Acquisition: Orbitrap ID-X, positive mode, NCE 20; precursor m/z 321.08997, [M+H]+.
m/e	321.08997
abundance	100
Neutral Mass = 320.0829
Candidate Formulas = C18H13ClN4 (-0.6 ppm), C8H11ClF2N10 (+0.7 ppm), C17H17ClO4 (+3.6 ppm), C15H14ClFN4O (-4.1 ppm); 40 CHNOPSFCl formulas within 5 ppm
Formula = C18H13ClN4
